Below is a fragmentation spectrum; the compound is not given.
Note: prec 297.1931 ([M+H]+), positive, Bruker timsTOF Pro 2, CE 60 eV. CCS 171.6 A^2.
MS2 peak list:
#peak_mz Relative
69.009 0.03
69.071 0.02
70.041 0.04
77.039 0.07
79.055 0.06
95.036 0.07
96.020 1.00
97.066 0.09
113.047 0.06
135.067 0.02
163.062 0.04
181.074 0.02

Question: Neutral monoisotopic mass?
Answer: 296.1848
Question: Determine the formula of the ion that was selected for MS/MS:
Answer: C14H25N4O3+
Question: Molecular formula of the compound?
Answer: C14H24N4O3
Question: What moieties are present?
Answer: amide; methoxy
Question: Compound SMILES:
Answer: COCCC1(NC(=O)c2ncn(C(C)(C)C)n2)CCOC1
